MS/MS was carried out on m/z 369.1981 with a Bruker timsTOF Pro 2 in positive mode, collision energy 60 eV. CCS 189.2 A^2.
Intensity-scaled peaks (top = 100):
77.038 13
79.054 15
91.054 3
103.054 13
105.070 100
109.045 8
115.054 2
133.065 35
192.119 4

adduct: [M+H]+
neutral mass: 368.1900
formula: C22H25FN2O2
precursor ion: C22H26FN2O2+
diagnostic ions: 109.045 = fluorobenzyl, 91.054 = benzyl/tropylium, 77.038 = phenyl
name: N-(3,4-dihydro-2H-1-benzopyran-4-yl)-2-{2-[(3-fluorophenyl)methyl]pyrrolidin-1-yl}acetamide
smiles: O=C(CN1CCCC1Cc1cccc(F)c1)NC1CCOc2ccccc21
